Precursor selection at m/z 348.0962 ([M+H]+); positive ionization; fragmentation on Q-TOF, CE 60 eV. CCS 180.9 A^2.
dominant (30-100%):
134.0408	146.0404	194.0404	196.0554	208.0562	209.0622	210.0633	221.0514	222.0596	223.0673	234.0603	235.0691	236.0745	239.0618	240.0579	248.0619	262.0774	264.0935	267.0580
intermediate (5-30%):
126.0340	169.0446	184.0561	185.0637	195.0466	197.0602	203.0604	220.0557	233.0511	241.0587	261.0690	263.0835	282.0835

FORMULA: C17H12F3N3O2
GROUPS: carboxylic acid; benzene ring; pyridine; pyrazole; aryl fluoride
SMILES: Cn1cc(C=Cc2cc(C(=O)O)c3ccc(F)cc3n2)c(C(F)F)n1
NAME: 2-{2-[3-(difluoromethyl)-1-methyl-1H-pyrazol-4-yl]ethenyl}-7-fluoroquinoline-4-carboxylic acid
